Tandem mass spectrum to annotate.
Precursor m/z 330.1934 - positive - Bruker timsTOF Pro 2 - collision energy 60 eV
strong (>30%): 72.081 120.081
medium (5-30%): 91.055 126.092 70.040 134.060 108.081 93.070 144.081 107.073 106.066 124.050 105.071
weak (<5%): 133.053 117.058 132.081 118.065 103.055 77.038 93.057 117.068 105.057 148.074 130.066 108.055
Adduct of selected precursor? [M+H]+
Formula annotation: C17H23N5O2
Suggested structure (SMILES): CCCN(CC(=O)Nc1ccccc1C)C(=O)CCn1cncn1
